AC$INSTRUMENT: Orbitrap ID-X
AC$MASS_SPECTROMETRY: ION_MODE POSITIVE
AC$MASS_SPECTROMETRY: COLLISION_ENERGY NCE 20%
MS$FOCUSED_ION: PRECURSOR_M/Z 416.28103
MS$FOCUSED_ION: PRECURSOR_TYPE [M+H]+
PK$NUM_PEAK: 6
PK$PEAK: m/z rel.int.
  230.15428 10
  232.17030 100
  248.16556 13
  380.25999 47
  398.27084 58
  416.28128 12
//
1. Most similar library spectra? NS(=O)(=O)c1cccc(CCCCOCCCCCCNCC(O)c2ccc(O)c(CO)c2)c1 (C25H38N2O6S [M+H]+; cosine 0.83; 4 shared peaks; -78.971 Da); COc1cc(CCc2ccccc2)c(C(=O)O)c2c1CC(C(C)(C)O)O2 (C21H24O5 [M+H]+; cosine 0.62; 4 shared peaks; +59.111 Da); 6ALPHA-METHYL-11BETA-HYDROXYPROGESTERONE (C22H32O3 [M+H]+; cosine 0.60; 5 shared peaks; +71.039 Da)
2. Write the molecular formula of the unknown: C25H37NO4
3. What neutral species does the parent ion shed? H2O (water) to 398.27084, H4O2 (two waters) to 380.25999
4. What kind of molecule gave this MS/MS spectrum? Benzyl alcohols
5. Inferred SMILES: c1c(C(O)CNCCCCCCOCCCCc2ccccc2)ccc(O)c1CO
6. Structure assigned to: salmeterol
